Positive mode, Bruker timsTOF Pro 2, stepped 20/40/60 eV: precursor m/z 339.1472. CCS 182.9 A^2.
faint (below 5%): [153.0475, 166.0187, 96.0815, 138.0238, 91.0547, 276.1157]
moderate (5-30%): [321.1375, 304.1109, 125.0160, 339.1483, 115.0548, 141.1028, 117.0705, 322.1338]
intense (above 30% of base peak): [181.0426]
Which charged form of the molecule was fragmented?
[M+H]+
What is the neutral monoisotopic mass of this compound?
338.1397
Parent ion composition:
C17H24ClN2O3+
For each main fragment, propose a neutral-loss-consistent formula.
321.1375 C17H22ClN2O2+, 304.1109 C17H19ClNO2+, 181.0426 C10H10ClO+, 153.0475 C9H10Cl+, 141.1028 C7H13N2O+, 125.0160 C7H6Cl+, 117.0705 C9H9+, 115.0548 C9H7+
Peak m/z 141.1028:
C7H13N2O+
Neutral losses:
H2O (water) to 321.1375
Anything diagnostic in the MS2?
125.0160 = chlorobenzyl, 91.0547 = benzyl/tropylium
Write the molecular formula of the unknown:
C17H23ClN2O3
Total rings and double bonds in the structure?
7
What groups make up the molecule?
amide; alcohol; benzene ring; piperidine; aryl chloride
Inferred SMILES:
CC(C)c1ccc(C(=O)N2CCCC(O)(CC(N)=O)C2)cc1Cl
So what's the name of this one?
2-{1-[3-chloro-4-(propan-2-yl)benzoyl]-3-hydroxypiperidin-3-yl}acetamide
